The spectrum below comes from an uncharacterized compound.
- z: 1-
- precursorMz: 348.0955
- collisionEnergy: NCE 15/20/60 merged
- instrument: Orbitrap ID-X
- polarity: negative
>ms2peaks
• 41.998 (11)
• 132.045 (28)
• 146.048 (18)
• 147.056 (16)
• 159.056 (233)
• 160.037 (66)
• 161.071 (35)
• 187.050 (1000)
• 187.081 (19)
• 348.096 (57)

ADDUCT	[M-H]-
FORMULA	C17H14F3N3O2
SMILES	Cc1cc(C)n(CC(=O)Nc2ccccc2C(F)(F)F)c(=O)c1C#N
